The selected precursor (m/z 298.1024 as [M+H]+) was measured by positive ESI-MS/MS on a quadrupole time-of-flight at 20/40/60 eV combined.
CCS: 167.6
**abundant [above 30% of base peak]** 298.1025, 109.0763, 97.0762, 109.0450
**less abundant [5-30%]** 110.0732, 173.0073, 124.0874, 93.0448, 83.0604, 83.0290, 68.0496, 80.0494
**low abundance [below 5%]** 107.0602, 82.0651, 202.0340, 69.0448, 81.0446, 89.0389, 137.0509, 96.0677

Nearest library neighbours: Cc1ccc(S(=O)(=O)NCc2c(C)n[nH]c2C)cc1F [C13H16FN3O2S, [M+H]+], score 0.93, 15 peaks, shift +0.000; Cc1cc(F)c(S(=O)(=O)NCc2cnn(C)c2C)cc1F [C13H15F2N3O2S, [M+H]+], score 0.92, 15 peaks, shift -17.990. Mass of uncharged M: 297.0947. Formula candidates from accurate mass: C14H20NO2PS (-0.4 ppm), C13H16FN3O2S (+1.3 ppm), C8H17ClFN7S (+4.2 ppm), C11H21FNO3PS (-4.2 ppm), C11H20ClNO6 (-9.4 ppm); 34 CHNOPSFCl formulas within 10 ppm. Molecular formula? C13H16FN3O2S. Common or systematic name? N-[(1,3-dimethyl-1H-pyrazol-4-yl)methyl]-4-fluoro-2-methylbenzene-1-sulfonamide. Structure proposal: Cc1cc(F)ccc1S(=O)(=O)NCc1cn(C)nc1C.
